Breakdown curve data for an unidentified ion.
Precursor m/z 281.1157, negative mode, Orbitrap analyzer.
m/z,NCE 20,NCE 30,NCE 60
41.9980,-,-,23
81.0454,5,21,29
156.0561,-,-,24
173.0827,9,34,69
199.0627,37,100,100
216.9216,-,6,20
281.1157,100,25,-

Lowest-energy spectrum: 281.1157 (C14H13N6O-) on top. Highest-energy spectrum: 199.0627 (C10H7N4O-) on top.
Which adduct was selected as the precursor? [M-H]-. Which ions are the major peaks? 199.0627 C10H7N4O-, 173.0827 C9H9N4-, 156.0561 C9H6N3-, 81.0454 C4H5N2-, 41.9980 CNO-. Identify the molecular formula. C14H14N6O. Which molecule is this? 1-methyl-N-[3-(5-methyl-1H-1,2,4-triazol-3-yl)phenyl]-1H-pyrazole-4-carboxamide. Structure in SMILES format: c1nn(C)cc1C(=O)Nc1cccc(-c2n[nH]c(C)n2)c1.
